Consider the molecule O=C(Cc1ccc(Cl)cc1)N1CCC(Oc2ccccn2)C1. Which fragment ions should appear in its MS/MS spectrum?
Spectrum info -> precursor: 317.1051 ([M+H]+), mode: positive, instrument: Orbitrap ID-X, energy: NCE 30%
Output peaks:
- DOMINANT (>30%): 70.0647 [C4H8N+]
- INTERMEDIATE (5-30%): 96.0440 [C5H6NO+], 222.0681 [C12H13ClNO+]
- MINOR (<5%): 125.0149 [C7H6Cl+], 148.0753 [C9H10NO+]
